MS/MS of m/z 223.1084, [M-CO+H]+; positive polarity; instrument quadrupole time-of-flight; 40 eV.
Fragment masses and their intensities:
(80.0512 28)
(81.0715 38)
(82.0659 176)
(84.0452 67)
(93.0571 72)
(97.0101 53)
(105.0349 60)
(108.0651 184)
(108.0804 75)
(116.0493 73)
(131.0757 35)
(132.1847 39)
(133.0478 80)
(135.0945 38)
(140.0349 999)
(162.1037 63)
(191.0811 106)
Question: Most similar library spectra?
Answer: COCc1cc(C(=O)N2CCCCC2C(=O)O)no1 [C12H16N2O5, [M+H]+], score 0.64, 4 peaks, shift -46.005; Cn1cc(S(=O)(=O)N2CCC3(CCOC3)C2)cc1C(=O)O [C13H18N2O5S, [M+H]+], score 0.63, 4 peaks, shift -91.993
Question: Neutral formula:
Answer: C12H14N2O4
Question: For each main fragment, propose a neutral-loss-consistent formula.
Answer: 191.0811 C10H11N2O2+; 140.0349 C6H6NO3+; 108.0804 C7H10N+; 105.0349 C7H5O+; 93.0571 C6H7N+; 84.0452 C4H6NO+; 82.0659 C5H8N+
Question: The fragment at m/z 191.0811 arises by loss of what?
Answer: CH4O
Question: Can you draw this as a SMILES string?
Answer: Cc1cc(CC(=O)NC2CC3(C(=O)O)CC23)no1
